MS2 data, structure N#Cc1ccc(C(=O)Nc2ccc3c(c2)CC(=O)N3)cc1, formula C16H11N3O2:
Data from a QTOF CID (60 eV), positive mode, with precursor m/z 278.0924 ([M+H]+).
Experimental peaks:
74.0148;3 (C6H2+),75.0234;13 (C6H3+),76.0186;4,102.0343;100 (C7H4N+),104.0504;4 (C7H6N+),130.0293;13 (C8H4NO+),130.0409;12
Collision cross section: 172.2
